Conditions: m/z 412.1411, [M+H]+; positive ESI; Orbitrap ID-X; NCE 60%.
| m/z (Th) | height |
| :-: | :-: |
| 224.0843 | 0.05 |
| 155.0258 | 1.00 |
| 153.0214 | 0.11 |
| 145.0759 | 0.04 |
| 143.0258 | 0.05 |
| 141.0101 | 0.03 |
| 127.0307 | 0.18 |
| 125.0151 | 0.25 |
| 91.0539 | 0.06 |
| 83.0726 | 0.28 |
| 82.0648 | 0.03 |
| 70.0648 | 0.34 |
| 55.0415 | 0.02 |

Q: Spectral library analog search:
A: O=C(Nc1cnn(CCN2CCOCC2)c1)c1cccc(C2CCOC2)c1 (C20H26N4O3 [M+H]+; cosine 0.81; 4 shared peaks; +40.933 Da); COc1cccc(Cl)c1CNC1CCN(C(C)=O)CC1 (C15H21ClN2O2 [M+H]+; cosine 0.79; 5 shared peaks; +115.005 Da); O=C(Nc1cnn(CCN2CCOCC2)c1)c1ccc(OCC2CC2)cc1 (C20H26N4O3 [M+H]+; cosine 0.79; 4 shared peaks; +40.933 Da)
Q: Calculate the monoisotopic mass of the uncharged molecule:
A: 411.1350
Q: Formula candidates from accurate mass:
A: C12H22FN7O6S (+0.5 ppm), C22H22ClN3O3 (-2.8 ppm), C10H27FN5O7PS (-3.6 ppm), C14H23ClFN5O6 (+4.2 ppm); 82 CHNOPSFCl formulas within 5 ppm
Q: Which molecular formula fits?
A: C22H22ClN3O3
Q: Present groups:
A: amide; benzene ring; pyrrolidine; aryl chloride
Q: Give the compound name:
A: 2-(4-CHLORO-2-METHYLPHENOXY)-1-{2-[3-(3-METHYLPHENYL)-1,2,4-OXADIAZOL-5-YL]PYRROLIDIN-1-YL}ETHAN-1-ONE
Q: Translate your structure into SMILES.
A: Cc1cccc(-c2noc(C3CCCN3C(=O)COc3ccc(Cl)cc3C)n2)c1
